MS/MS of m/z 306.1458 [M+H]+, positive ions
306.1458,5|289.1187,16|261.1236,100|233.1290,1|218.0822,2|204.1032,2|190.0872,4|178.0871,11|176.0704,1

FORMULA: C15H19N3O4
NEUTRAL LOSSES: H3N (ammonia) to 289.1187; CH3NO (formamide (or NH3 + CO)) to 261.1236
GROUPS: amide, lactam, benzene ring
SMILES: CC(NC(=O)COc1ccc(N2CCCC2=O)cc1)C(N)=O
INSTRUMENT: Bruker timsTOF Pro 2
COLLISION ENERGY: 20 eV
CCS: 163.2
